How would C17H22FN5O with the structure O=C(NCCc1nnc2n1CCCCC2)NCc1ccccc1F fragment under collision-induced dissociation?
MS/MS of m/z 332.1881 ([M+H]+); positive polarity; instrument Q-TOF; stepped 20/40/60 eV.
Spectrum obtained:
mz,intensity,formula
108.0563,22,
109.0641,50,
122.0721,75,
152.1189,53,
164.1190,165,
181.1453,83,C9H17N4+
207.1255,999,C10H15N4O+
332.1887,56,C17H23FN5O+
